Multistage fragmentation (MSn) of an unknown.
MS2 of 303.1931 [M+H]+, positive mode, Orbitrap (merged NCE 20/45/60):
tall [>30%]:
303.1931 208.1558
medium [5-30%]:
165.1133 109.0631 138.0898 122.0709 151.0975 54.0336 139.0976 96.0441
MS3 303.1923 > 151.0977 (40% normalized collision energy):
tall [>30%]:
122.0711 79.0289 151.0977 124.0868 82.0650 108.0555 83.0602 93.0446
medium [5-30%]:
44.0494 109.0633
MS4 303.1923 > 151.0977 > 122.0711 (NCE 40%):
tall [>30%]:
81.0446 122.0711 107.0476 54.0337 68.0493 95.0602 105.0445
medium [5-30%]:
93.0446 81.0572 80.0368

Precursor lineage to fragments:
C15H23N6O+ -(C8H12N2O)-> C7H11N4+ -(CH3N)-> C6H8N3+
formula	C15H22N6O
smiles	Cc1oncc1CN1CCN(c2ccc(N(C)C)nn2)CC1
